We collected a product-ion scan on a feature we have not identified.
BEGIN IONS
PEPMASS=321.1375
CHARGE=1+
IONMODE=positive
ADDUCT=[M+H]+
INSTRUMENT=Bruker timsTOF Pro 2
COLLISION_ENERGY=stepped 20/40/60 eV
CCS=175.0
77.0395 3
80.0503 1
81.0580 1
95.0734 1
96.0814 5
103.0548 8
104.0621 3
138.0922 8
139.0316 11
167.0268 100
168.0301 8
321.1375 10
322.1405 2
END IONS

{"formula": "C17H21ClN2O2", "groups": "amide; benzene ring; aryl chloride", "smiles": "Cc1cc(Cl)c(C(=O)NC(C)Cc2c(C)noc2C)cc1C"}
